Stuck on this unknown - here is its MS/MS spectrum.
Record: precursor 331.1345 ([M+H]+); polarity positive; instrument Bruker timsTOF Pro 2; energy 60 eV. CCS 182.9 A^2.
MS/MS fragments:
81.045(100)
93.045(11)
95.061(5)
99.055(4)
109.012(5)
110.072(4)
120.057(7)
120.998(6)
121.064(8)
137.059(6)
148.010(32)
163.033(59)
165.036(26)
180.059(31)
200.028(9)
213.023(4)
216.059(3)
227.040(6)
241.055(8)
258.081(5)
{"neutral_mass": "330.1263", "formula": "C15H18N6OS", "rdbe": "10", "smiles": "CCc1cc2c(NCc3cnc(COC)nc3N)ncnc2s1"}
